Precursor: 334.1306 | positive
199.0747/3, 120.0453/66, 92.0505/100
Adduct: [M+H]+
Formula: C18H15N5O2
Fragments: 92.0505 C6H6N+
Smiles: Cc1cncc(-c2nc(-c3cccc(-n4c(C)c[nH]c4=O)c3)no2)c1
Name: 5-methyl-1-{3-[5-(5-methylpyridin-3-yl)-1,2,4-oxadiazol-3-yl]phenyl}-2,3-dihydro-1H-imidazol-2-one
Instrument: Bruker timsTOF Pro 2
Collision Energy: 40 eV
Ccs: 189.8
